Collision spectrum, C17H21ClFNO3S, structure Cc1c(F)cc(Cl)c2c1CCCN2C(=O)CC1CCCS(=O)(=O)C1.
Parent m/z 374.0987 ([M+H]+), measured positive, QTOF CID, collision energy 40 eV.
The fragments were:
* 79.055	3
* 81.070	15
* 83.086	4
* 147.048	100
* 172.033	6
* 175.043	39
* 200.064	24
* 231.107	4
* 266.075	48
